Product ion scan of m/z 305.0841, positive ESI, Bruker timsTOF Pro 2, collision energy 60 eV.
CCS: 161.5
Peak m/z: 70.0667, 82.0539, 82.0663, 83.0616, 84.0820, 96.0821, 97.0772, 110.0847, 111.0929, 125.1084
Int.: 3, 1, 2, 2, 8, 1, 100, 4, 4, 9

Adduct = [M+H]+
Candidate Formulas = C11H17ClN4O2S (+2.5 ppm), C9H22ClN2O3PS (-3.0 ppm), C17H12N4S (-4.7 ppm), C14H15F3O2S (+7.7 ppm), C14H13FN4OS (-8.5 ppm); 61 CHNOPSFCl formulas within 10 ppm
Formula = C11H17ClN4O2S
Fragments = 125.1084 C7H13N2+; 111.0929 C6H11N2+; 110.0847 C6H10N2+; 97.0772 C5H9N2+; 84.0820 C5H10N+
Groups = tertiary amine, sulfonamide, piperazine, pyrazole, aryl chloride
Smiles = Cn1ncc(Cl)c1S(=O)(=O)N1CCN(C2CC2)CC1
